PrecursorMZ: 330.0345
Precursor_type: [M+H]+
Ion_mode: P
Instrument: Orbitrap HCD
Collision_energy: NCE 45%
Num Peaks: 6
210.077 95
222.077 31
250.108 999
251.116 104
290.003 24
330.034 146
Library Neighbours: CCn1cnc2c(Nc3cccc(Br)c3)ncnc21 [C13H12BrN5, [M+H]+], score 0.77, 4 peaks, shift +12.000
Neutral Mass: 329.0276
Formula: C14H12BrN5
Fragments: 251.116 C14H13N5+, 250.108 C14H12N5+, 222.077 C12H8N5+, 210.077 C11H8N5+
Neutral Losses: Br (a bromine radical) to 251.116, BrH (hydrogen bromide) to 250.108
Smiles: Brc1ccccc1Nc1ncnc2c1ncn2C1CC1
Name: N-(2-bromophenyl)-9-cyclopropyl-9H-purin-6-amine
